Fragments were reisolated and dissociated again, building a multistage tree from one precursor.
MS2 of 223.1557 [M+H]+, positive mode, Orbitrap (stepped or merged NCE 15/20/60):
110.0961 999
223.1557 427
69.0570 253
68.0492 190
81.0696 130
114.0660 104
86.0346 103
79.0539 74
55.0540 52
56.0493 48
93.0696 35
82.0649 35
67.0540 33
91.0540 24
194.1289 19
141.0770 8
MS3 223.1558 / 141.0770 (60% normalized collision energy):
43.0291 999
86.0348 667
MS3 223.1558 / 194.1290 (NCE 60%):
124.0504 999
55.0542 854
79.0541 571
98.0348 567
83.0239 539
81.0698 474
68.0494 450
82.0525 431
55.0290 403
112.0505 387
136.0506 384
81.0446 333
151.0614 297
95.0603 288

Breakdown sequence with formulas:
C11H19N4O+, minus C6H10 gives C5H9N4O+
C11H19N4O+, minus CH3N gives C10H16N3O+
formula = C11H18N4O
smiles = CCn1c(C2NCCC2C2CC2)n[nH]c1=O
